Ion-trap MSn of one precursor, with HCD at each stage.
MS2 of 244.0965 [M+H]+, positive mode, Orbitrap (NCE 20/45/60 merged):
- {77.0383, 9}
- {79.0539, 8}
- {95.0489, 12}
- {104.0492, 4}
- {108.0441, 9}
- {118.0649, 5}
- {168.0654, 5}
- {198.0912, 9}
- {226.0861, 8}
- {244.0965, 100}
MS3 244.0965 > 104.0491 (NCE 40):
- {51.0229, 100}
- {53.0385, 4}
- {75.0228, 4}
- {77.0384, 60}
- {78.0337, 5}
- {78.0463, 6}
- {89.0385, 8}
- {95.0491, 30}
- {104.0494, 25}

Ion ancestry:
C14H14NO3+ -(C7H8O3)-> C7H6N+
Formula: C14H13NO3
Smiles: Cc1cc(=O)n(-c2ccccc2)c(C)c1C(=O)O
Name: 2,4-dimethyl-6-oxo-1-phenyl-1,6-dihydropyridine-3-carboxylic acid
